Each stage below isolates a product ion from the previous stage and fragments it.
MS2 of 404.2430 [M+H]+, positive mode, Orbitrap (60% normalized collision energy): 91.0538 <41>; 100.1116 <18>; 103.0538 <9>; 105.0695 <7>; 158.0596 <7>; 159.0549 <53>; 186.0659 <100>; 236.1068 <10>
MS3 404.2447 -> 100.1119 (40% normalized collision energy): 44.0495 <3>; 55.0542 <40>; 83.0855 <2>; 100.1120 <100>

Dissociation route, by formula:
C24H30N5O+ -(C18H16N4O)-> C6H14N+
Question: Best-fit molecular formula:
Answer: C24H29N5O
Question: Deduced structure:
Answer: CC1CCN(C(CNC(=O)c2ccccc2Cn2cncn2)c2ccccc2)CC1
